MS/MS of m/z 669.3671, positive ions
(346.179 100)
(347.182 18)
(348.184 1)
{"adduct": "[2M+Na]+", "formula": "C21H25NO2", "rdbe": "10", "instrument": "Bruker timsTOF Pro 2", "collision_energy": "40 eV", "ccs": "262.6"}
